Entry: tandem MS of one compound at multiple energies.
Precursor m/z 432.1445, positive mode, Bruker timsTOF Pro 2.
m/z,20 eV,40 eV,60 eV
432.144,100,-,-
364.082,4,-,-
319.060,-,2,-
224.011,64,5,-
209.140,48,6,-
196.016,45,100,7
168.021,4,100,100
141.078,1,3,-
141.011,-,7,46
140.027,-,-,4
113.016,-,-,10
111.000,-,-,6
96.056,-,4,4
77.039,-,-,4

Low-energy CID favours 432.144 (C20H23ClN5O4+), whereas high-energy CID favours 168.021 (C8H7ClNO+).
adduct: [M+H]+
fragments: 224.011 C10H7ClNO3+, 209.140 C10H17N4O+, 196.016 C9H7ClNO2+, 168.021 C8H7ClNO+, 141.011 C7H6ClO+
formula: C20H22ClN5O4
smiles: O=C(CN1C(=O)COc2ccc(Cl)cc21)Nc1cnn(CC(=O)NC2CCCC2)c1
